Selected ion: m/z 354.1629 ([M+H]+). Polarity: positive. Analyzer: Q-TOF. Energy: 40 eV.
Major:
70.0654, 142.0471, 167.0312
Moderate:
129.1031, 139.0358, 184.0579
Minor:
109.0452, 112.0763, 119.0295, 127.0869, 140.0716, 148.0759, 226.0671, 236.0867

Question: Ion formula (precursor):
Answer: C17H22F2N3O3+
Question: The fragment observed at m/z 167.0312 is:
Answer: C9H5F2O+
Question: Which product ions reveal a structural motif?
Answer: 70.0654 = pyrrolinium (proline/pyrrolidine immonium)
Question: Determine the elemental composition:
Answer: C17H21F2N3O3
Question: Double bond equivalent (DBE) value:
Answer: 8
Question: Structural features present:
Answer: amide; benzene ring; pyrrolidine; aryl fluoride
Question: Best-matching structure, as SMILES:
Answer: C(CC(=O)N1CCCC1C(=O)NC)(NC(C)=O)c1c(F)cccc1F
